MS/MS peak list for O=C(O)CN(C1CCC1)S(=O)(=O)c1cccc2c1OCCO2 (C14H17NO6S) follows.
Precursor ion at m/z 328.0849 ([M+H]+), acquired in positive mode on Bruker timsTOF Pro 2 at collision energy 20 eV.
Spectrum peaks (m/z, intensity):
strong (>30%): 199.0059 228.0330
medium (5-30%): 84.0808 135.0439 282.0790 274.0388 178.0883
weak (<5%): 189.0924 328.0844 230.0299 246.0448 201.0010
Ion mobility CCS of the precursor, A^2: 162.3
